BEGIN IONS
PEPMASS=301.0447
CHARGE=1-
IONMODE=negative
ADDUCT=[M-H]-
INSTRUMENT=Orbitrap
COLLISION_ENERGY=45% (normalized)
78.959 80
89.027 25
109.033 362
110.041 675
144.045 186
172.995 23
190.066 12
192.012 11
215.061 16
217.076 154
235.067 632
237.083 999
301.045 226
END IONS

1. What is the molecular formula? C15H11FN2O2S
2. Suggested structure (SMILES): O=S(=O)(Nc1cccc(F)c1)c1ccc2ncccc2c1
